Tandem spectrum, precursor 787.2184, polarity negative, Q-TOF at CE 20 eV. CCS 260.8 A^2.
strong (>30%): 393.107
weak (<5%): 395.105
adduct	[2M-H]-
formula	C17H22N4O3S2
